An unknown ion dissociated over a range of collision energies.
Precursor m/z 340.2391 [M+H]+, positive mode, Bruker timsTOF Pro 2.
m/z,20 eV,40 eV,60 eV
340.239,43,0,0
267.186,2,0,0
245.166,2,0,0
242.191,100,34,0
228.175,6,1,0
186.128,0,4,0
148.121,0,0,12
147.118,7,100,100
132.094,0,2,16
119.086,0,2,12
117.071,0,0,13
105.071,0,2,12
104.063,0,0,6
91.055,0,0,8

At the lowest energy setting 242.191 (C17H24N+) is the base peak; at the highest, 147.118 (C11H15+) is.
fragments	242.191 C17H24N+, 147.118 C11H15+, 132.094 C10H12+, 119.086 C9H11+, 117.071 C9H9+
formula	C21H29N3O
smiles	CCc1nnc(C23CCC2CCN3Cc2cccc(C(C)(C)C)c2)o1
